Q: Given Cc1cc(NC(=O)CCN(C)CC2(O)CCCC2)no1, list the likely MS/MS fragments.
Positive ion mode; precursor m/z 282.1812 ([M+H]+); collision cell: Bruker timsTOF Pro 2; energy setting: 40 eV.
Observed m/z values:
74.060,4 79.054,13 81.070,39 99.056,12 108.045,2 111.055,8 112.112,64 124.112,72 125.035,4 135.055,4 142.123,100 153.066,7
